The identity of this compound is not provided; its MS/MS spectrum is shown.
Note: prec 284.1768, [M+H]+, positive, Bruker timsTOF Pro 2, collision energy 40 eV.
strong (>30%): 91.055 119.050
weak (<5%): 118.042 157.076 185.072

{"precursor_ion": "C17H22N3O+", "formula": "C17H21N3O", "rdbe": "9", "groups": "amide, benzene ring, imidazole", "smiles": "CC(C)C1CCN1C(=O)c1cccc(Cn2ccnc2)c1"}
